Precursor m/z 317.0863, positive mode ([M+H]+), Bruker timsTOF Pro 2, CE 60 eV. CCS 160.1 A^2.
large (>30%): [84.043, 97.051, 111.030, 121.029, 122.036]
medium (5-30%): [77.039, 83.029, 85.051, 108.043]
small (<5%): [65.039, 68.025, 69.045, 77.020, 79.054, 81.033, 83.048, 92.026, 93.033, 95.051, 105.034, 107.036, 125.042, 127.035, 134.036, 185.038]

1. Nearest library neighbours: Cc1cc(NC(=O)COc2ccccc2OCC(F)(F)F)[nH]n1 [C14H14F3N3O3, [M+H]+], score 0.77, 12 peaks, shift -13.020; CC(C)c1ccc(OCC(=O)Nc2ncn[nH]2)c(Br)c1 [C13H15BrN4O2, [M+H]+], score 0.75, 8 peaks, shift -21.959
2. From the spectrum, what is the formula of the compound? C12H11F3N4O3
3. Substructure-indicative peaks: 77.039 = phenyl
4. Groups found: amide; benzene ring; trifluoromethyl
5. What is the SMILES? O=C(COc1ccccc1OCC(F)(F)F)Nc1nnc[nH]1
